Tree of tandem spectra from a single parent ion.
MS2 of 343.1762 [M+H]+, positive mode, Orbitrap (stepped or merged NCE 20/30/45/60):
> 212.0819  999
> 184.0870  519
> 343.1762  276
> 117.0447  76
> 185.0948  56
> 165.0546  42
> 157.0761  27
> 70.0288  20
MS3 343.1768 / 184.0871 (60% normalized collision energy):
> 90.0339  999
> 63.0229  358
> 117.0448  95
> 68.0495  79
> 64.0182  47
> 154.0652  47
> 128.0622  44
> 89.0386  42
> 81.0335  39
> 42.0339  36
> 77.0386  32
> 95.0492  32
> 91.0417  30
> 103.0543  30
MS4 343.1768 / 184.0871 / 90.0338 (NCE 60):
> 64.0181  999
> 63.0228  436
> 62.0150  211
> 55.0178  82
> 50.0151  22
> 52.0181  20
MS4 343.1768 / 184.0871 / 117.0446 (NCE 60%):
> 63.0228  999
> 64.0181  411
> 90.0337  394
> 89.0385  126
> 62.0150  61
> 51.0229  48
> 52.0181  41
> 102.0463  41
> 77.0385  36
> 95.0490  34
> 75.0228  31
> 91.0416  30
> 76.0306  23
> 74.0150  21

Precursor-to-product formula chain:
C18H23N4O3+, minus C7H13NO3 gives C11H10N3+, minus C5H6N2 gives C6H4N+
Formula: C18H22N4O3
Smiles: O=C(c1ccc(-c2n[nH]c(C3CC3)n2)cc1)N1CCOCC1CCO
